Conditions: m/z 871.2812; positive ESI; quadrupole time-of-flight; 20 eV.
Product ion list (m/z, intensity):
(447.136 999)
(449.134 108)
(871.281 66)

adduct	[2M+Na]+
neutral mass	424.1457
formula	C23H24N2O4S
